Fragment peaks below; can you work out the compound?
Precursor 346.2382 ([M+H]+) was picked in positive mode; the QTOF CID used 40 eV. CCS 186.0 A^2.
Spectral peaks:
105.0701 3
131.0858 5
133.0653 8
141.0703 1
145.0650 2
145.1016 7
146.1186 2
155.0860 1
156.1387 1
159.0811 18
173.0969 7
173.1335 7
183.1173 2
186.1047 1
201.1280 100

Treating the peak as [M+H]+ leaves a neutral of 346.2382 - 1.0073 = 345.2309 Da.
For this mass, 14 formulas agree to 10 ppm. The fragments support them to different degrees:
C21H31NO3 +1.5 ppm, 100%
C11H29F2N7O3 +2.7 ppm, 69%
C15H32N5O2P +4.5 ppm, 4%
C19H28FN5 -5.7 ppm, 16%
C17H27N7O +9.3 ppm, 99%
In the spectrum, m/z 146.1186 is attributed to C7H16NO2+ from C21H31NO3, which C17H27N7O cannot reproduce.
C21H31NO3 (+1.5 ppm, RDBE 7) gives the best fit to the product ions.
Explaining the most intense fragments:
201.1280 C14H17O+, loss of C7H15NO2
173.1335 C13H17+, loss of C8H15NO3
173.0969 C12H13O+, loss of C9H19NO2
159.0811 C11H11O+, loss of C10H21NO2
145.1016 C11H13+, loss of C10H19NO3
133.0653 C9H9O+, loss of C12H23NO2
131.0858 C10H11+, loss of C11H21NO3
Structural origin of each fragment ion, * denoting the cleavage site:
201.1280 *C1CCCOc2cc3c(cc21)CCCC3
173.0969 *CCOc1cc2c(cc1*)CCCC2
159.0811 *COc1cc2c(cc1*)CCCC2
131.0858 *c1cc2c(cc1*)CCCC2
Taken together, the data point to OCC(CNC1CCCOc2cc3c(cc21)CCCC3)C1CCOC1 (C21H31NO3).
